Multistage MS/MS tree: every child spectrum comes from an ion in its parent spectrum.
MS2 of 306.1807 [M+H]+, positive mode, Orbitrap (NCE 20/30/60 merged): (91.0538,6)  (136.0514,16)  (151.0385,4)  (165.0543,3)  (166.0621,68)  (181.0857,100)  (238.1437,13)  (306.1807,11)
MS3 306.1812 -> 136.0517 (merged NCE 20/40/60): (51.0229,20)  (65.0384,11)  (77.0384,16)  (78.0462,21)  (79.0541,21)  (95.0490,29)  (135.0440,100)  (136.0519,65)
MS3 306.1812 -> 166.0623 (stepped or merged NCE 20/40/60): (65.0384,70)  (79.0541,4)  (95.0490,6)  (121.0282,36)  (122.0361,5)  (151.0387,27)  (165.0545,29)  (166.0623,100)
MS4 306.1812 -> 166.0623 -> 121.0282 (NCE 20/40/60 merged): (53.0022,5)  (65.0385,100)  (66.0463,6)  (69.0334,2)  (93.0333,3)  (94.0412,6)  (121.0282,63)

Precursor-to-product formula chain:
C16H24N3O3+ -(C8H16N3O)-> C8H8O2+
C16H24N3O3+ -(C7H14N3)-> C9H10O3+ -(C2H5O)-> C7H5O2+
Q: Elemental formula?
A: C16H23N3O3
Q: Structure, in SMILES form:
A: COc1ccc(CNCCCn2ccnc2)c(OC)c1OC
Q: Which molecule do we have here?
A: 3-(1H-imidazol-1-yl)-N-(2,3,4-trimethoxybenzyl)-1-propanamine
